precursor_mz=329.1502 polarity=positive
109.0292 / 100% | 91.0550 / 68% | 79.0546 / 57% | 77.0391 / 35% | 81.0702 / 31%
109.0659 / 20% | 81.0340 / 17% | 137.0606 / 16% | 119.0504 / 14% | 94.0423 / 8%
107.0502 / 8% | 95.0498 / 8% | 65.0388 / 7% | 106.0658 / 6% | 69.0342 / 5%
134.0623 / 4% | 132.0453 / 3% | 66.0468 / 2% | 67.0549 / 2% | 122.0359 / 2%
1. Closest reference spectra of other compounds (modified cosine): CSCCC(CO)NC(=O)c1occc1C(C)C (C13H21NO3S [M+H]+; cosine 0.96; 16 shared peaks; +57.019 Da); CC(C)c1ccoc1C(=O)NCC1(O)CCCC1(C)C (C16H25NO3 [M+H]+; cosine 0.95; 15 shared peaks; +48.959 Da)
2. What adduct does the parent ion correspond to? [M+H]+
3. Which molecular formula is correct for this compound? C18H20N2O4
4. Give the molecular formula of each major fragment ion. 91.0550 C7H7+, 79.0546 C6H7+, 77.0391 C6H5+
5. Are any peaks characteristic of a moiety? 77.0391 = phenyl
6. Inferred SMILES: C1(C(=O)NC)CN(C(=O)c2occc2C(C)C)c2ccccc2O1
7. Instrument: Bruker timsTOF Pro 2
8. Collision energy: 60 eV
9. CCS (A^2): 173.0
